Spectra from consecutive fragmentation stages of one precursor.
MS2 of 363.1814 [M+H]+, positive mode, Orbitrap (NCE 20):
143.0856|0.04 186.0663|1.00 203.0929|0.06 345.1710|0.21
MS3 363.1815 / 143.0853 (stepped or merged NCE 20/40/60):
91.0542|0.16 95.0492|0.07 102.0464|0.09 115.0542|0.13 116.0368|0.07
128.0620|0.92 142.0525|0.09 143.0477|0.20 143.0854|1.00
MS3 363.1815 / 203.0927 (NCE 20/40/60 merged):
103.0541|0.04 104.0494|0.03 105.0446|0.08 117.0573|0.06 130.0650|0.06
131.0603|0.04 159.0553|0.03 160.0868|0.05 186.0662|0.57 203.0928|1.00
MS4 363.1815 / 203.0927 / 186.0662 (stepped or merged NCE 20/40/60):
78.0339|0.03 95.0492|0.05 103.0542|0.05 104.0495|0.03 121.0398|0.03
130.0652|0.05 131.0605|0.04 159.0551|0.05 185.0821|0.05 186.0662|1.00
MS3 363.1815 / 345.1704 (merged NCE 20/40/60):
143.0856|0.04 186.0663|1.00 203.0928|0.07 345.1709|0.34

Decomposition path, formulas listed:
C21H23N4O2+, minus C10H12N4O2 gives C11H11+
C21H23N4O2+, minus C11H12O gives C10H11N4O+, minus H3N gives C10H8N3O+
C21H23N4O2+, minus H2O gives C21H21N4O+
Q: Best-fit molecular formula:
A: C21H22N4O2
Q: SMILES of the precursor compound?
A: Cn1cc(C(=O)NCC2(C(O)c3ccccc3)CC2)c(-c2cccnc2)n1
